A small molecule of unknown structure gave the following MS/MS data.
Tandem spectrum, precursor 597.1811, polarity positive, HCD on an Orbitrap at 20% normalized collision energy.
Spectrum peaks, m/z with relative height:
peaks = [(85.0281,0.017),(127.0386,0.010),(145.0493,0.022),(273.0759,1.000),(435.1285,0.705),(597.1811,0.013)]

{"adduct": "[M+H]+", "neutral_mass": "596.1741", "fragments": "435.1285 C21H23O10+; 273.0759 C15H13O5+", "formula": "C27H32O15", "rdbe": "12", "class": "Naphthopyrans", "smiles": "o1c(C)cc(=O)c2c(O)cc3cc(OC)cc(OC4OC(COC5OC(CO)C(O)C(O)C5O)C(O)C(O)C4O)c3c12", "name": "Isorubrofusarin-6-O-|A-gentiobioside"}
